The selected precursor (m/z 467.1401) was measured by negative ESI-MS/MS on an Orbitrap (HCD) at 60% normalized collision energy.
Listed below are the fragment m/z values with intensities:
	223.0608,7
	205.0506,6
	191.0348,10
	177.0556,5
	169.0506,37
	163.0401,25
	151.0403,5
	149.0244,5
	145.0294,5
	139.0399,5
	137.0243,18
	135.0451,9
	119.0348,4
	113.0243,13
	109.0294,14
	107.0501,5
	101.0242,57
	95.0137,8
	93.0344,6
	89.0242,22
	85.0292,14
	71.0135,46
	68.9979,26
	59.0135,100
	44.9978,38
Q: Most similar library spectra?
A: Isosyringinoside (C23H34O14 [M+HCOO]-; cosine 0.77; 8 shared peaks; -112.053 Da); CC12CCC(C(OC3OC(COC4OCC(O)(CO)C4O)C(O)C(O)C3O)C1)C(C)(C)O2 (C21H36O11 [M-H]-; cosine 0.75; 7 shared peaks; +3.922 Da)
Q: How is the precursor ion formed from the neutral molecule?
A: [M+HCOO]-
Q: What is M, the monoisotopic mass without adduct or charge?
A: 422.1424
Q: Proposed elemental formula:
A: C17H26O12
Q: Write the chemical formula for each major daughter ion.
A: 169.0506 C8H9O4-; 101.0242 C4H5O3-; 71.0135 C3H3O2-; 59.0135 C2H3O2-; 44.9978 CHO2-
Q: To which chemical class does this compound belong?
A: Terpene glycosides
Q: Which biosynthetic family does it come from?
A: Terpenoids > Monoterpenoids
Q: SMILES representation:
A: COC(=O)C1=COC(OC2OC(CO)C(O)C(O)C2O)C2C1(O)CC(O)C2(C)O
Q: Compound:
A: Lamiide
Q: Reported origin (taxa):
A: Phyla dulcis, Phlomis linearis and 18 more
